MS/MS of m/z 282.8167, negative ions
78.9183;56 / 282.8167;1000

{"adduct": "[M-H]-", "formula": "C6H3Br2ClO", "rdbe": "4", "class": "Benzenoids / Phenols", "groups": "phenol; benzene ring; aryl chloride; aryl bromide", "smiles": "Oc1c(Cl)cc(Br)cc1Br", "name": "2,4-Dibromo-6-chlorophenol", "instrument": "Orbitrap ID-X", "collision_energy": "NCE 20"}
